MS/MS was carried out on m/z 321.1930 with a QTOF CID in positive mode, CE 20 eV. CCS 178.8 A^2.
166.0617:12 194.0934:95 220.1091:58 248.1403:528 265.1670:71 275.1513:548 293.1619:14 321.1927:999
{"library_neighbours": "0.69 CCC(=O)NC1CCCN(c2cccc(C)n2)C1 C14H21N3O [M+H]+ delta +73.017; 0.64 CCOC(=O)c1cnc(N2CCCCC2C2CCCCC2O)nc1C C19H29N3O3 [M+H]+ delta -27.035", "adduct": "[M+H]+", "formula": "C16H24N4O3", "smiles": "CCOC(=O)c1cnc(N2CCC(NC(=O)CC)CC2)nc1C"}
